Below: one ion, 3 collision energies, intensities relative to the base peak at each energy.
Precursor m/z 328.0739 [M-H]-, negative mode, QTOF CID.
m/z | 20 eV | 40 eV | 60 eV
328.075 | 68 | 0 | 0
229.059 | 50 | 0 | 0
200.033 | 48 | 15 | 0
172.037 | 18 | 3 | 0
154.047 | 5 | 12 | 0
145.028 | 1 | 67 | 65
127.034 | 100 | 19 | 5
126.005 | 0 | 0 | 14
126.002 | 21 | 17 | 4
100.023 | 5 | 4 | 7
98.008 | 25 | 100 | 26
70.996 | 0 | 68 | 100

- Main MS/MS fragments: 229.059 C10H8F3N2O-, 200.033 C9H5F3NO-, 172.037 C8H5F3N-, 154.047 C8H6F2N-, 145.028 C7H4F3-, 127.034 C5H7N2S-, 126.002 C5H4NOS-, 98.008 C4H4NS-
- So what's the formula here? C14H14F3N3OS
- Please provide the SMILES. Cc1ncsc1CNC(=O)NCc1cccc(C(F)(F)F)c1
- What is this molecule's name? 3-[(4-methyl-1,3-thiazol-5-yl)methyl]-1-{[3-(trifluoromethyl)phenyl]methyl}urea
